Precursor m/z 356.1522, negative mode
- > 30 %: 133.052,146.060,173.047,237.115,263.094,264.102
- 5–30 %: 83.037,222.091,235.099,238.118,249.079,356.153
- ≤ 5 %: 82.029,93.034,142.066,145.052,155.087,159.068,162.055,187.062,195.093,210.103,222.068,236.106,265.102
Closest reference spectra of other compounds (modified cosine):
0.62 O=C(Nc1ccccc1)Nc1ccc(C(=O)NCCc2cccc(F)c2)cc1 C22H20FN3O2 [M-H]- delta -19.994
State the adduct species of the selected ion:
[M-H]-
Possible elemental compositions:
C21H19N5O (+1.4 ppm), C12H26Cl2FN7 (-4.5 ppm), C11H25FN5O5P (+4.9 ppm), C18H29ClNO2P (-8.3 ppm); 53 CHNOPSFCl formulas within 10 ppm
Determine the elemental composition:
C21H19N5O
Label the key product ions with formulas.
264.102 C15H12N4O-, 237.115 C14H13N4-, 146.060 C9H8NO-
Resolved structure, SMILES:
CC1=C(C(=O)Nc2ccccc2)C(C=Cc2ccccc2)n2ncnc2N1
Name:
5-methyl-N-phenyl-7-(2-phenylethenyl)-4H,7H-[1,2,4]triazolo[1,5-a]pyrimidine-6-carboxamide
Instrument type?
Bruker timsTOF Pro 2
Energy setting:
40 eV
Collision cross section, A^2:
192.8
